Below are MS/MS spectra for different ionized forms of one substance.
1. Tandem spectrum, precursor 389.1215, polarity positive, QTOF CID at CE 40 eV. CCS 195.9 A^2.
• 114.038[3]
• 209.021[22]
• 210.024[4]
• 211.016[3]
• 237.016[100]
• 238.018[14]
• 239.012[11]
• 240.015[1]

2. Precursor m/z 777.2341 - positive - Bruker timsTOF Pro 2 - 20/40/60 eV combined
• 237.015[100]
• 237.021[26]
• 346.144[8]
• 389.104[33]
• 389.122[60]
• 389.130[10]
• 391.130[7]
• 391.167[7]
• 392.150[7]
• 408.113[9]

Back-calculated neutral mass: 388.1142 from 389.1215 as [M+H]+; 388.1134 from 777.2341 as [2M+H]+.
- Top-ranked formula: C17H20N6OS2
- Which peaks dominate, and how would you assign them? from the [M+H]+ precursor, 237.016 C10H9N2OS2+
- What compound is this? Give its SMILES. O=C(c1cc2sc(N3CCCC3)nc2s1)N1CCC(n2cncn2)CC1
